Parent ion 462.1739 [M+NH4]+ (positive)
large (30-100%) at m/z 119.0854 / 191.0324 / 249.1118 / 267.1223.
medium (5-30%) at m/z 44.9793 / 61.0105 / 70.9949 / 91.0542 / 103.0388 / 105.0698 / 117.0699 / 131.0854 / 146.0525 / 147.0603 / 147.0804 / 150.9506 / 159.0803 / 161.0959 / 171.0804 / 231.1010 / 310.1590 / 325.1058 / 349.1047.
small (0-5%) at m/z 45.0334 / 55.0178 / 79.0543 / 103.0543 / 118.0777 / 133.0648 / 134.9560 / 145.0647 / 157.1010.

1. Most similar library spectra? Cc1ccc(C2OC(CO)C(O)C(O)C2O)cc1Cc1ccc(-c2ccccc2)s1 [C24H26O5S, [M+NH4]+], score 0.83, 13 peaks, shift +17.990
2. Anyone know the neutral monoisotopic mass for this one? 444.1407
3. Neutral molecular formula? C24H25FO5S
4. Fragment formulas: 249.1118 C14H17O4+; 191.0324 C11H8FS+; 119.0854 C9H11+
5. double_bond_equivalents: 12
6. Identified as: Canagliflozin
7. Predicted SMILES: Cc1ccc(C2OC(CO)C(O)C(O)C2O)cc1Cc1ccc(-c2ccc(F)cc2)s1
8. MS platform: Orbitrap ID-X, MSn scans merged into one pseudo-MS2
9. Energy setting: stepped or merged NCE 15/20/40/60
